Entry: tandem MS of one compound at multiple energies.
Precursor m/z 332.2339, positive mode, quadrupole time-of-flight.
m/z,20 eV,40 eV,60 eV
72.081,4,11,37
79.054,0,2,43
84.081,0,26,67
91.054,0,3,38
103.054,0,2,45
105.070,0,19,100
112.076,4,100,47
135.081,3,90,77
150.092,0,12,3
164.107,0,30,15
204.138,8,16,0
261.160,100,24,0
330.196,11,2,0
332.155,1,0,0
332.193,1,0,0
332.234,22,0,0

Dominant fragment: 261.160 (C15H21N2O2+) at low energy, 105.070 (C8H9+) at high energy.
Q: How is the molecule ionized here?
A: [M+H]+
Q: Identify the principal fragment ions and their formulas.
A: 261.160 C15H21N2O2+; 204.138 C13H18NO+; 164.107 C10H14NO+; 150.092 C9H12NO+; 135.081 C9H11O+; 112.076 C6H10NO+; 105.070 C8H9+; 103.054 C8H7+
Q: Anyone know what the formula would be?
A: C19H29N3O2
Q: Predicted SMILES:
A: C1(NCC(c2ccccc2OC)N2CCCC2)CCC(=O)N(C)C1
Q: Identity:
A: 5-{[2-(2-methoxyphenyl)-2-(pyrrolidin-1-yl)ethyl]amino}-1-methylpiperidin-2-one
